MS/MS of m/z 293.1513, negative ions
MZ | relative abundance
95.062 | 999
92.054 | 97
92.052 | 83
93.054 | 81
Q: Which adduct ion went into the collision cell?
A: [M-H]-
Q: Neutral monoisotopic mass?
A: 294.1593
Q: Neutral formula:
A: C16H18N6
Q: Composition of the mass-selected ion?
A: C16H17N6-
Q: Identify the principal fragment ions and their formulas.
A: 95.062 C5H7N2-, 92.052 C6H6N-
Q: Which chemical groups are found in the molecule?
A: pyridine; pyrazole
Q: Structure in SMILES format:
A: Cc1ccc(CNc2cncc(-n3nc(C)cc3C)n2)cn1
Q: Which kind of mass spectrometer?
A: Bruker timsTOF Pro 2
Q: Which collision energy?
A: 40 eV
Q: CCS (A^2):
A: 176.5
